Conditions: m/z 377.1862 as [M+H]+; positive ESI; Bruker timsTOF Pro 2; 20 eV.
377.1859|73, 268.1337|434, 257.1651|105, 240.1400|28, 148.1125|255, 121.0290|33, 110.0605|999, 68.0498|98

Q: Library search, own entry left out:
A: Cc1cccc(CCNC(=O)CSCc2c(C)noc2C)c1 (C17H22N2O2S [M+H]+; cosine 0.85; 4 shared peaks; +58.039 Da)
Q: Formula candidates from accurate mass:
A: C23H24N2O3 (+0.6 ppm), C14H30ClFN2O6 (+3.4 ppm), C12H26F2N4O7 (+5.2 ppm), C17H32ClF3OS (-6.7 ppm); 78 CHNOPSFCl formulas within 10 ppm
Q: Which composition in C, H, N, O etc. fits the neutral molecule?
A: C23H24N2O3
Q: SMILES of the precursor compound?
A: Cc1noc(C)c1COc1ccccc1C(=O)NCC1(c2ccccc2)CC1
Q: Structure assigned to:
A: 2-[(3,5-dimethyl-1,2-oxazol-4-yl)methoxy]-N-[(1-phenylcyclopropyl)methyl]benzamide
